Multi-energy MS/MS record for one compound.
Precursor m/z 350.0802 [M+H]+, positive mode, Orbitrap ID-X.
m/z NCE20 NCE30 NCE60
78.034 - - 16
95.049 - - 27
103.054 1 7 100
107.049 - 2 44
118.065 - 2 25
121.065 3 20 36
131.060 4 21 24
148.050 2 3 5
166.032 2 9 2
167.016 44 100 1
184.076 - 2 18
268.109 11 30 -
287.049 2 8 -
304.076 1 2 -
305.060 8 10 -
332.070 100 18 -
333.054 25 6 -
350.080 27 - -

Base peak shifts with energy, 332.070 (C15H14N3O4S+) first, then 103.054 (C8H7+) at the top of the ramp.
fragments	333.054 C15H13N2O5S+; 332.070 C15H14N3O4S+; 167.016 C8H7O2S+; 131.060 C8H7N2+; 118.065 C8H8N+; 103.054 C8H7+; 78.034 C5H4N+
formula	C15H15N3O5S
smiles	NS(=O)(=O)c1ccc(CCNC(=O)c2ccnc(C(=O)O)c2)cc1
